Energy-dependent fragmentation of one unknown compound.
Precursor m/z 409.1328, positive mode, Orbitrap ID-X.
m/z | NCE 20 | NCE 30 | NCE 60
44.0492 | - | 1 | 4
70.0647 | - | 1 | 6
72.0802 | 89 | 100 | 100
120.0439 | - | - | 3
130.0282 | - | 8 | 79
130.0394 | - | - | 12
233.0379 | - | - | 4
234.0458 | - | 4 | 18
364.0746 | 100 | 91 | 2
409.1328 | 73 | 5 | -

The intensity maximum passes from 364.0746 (C19H14N3O3S+) at low energy to 72.0802 (C4H10N+) at high energy.
1. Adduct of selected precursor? [M+H]+
2. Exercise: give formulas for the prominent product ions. 364.0746 C19H14N3O3S+; 234.0458 C11H10N2O2S+; 72.0802 C4H10N+
3. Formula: C21H20N4O3S
4. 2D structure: CN(C)CCN(C(=O)c1ccc(C#N)cc1)c1nc2cc3c(cc2s1)OCCO3
